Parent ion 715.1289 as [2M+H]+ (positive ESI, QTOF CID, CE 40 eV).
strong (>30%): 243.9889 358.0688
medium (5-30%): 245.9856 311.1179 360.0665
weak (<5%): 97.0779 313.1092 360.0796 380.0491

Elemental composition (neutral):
C17H15N3O2S2
Top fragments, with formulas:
243.9889 C12H6NOS2+
Unsaturation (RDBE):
12
Annotated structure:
O=C1CCN(C(=O)c2ccc(-c3nc4ccccc4s3)s2)CCN1
